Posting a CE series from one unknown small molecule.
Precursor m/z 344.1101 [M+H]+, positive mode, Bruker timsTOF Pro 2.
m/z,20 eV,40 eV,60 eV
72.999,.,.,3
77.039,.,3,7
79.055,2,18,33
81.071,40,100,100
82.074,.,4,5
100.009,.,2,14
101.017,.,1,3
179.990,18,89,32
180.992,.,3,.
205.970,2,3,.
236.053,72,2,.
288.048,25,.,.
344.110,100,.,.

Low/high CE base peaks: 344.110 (C14H22N3O3S2+) / 81.071 (C6H9+).
1. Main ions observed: 288.048 C10H14N3O3S2+; 236.053 C7H14N3O2S2+; 100.009 C3H4N2S+; 81.071 C6H9+; 79.055 C6H7+
2. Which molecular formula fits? C14H21N3O3S2
3. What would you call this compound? N-[5-(tert-butylsulfamoyl)-1,3-thiazol-2-yl]-1-methylcyclopent-2-ene-1-carboxamide
4. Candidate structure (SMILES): CC(C)(C)NS(=O)(=O)c1cnc(NC(=O)C2(C)C=CCC2)s1
